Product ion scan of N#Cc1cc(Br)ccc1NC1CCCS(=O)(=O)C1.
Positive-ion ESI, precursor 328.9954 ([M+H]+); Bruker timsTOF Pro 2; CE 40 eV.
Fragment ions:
<pre>
• 65.039;8
• 67.055;57
• 69.071;9
• 118.053;33
• 133.033;69
• 142.950;2
• 155.061;7
• 169.961;12
• 195.964;4
• 196.971;100
• 249.005;5
• 311.969;4
</pre>
